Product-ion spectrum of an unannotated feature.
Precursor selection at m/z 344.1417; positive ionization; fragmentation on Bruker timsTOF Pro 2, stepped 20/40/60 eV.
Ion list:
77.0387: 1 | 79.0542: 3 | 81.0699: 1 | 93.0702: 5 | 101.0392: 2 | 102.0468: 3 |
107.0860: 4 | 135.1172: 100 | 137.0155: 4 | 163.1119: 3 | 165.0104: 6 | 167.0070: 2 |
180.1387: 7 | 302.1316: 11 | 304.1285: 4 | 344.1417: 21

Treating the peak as [M+H-NH3]+ leaves a neutral of 344.1417 + 16.0193 = 360.1610 Da.
76 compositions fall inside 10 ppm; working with C20H25ClN2O2 (+1.4 ppm; RDBE 9).
Breaking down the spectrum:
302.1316 C18H21ClNO+, loss of C2H2O
180.1387 C11H18NO+, loss of C9H5ClO
165.0104 C9H6ClO+, loss of C11H17NO
135.1172 C10H15+, loss of C10H8ClNO2
93.0702 C7H9+, loss of C13H14ClNO2
Structure: c1(Cl)cccc(C(CC(N)=O)NC(=O)C23CC4CC(CC(C4)C2)C3)c1 (C20H25ClN2O2).
